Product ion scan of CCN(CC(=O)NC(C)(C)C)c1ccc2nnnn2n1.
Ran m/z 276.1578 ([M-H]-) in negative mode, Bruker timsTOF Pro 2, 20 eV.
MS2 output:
peak_list = {
    78.0350: (0.03, "C5H4N-"),
    91.0303: 0.31,
    92.0254: 0.12,
    93.0465: 0.20,
    106.0525: 0.03,
    114.0922: (0.02, "C6H12NO-"),
    119.0247: 0.05,
    120.0327: (0.08, "C4H2N5-"),
    121.0772: (0.27, "C7H9N2-"),
    134.0363: 0.50,
    148.0493: 0.09,
    149.0832: 0.17,
    163.0751: (0.16, "C6H7N6-"),
    177.0898: (1.00, "C7H9N6-"),
    203.0679: (0.06, "C8H7N6O-"),
    204.0767: (0.23, "C8H8N6O-"),
    248.1257: (0.11, "C10H14N7O-"),
    276.1572: (0.28, "C12H18N7O-")
}
Collision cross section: 165.8
